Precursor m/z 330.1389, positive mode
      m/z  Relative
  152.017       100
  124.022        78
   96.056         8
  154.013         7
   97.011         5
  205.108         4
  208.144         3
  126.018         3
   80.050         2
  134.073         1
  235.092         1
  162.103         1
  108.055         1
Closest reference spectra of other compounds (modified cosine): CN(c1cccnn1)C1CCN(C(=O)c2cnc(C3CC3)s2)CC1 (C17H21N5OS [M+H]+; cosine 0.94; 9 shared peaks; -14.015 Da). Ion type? [M+H]+. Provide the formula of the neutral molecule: C16H19N5OS. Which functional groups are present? amide, piperidine, thiazole. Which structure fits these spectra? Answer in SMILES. O=C(c1cnc(C2CC2)s1)N1CCC(Nc2cccnn2)CC1. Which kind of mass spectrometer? Bruker timsTOF Pro 2. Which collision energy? 40 eV. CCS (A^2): 177.5.
